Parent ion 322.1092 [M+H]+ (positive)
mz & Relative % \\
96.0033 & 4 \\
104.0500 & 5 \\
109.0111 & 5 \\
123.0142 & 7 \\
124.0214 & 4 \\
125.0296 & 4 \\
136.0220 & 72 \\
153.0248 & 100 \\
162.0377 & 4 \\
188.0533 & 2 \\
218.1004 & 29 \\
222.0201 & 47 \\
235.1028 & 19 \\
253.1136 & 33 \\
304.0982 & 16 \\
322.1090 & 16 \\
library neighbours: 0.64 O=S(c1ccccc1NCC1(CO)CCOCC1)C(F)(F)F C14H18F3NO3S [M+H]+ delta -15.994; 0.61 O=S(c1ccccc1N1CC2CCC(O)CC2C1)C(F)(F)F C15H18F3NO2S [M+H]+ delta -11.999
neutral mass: 321.1010
formula: C14H18F3NO2S
smiles: CCC1(O)CCN(c2ccccc2S(=O)C(F)(F)F)CC1
instrument: Bruker timsTOF Pro 2
collision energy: 20/40/60 eV combined
ccs: 160.8
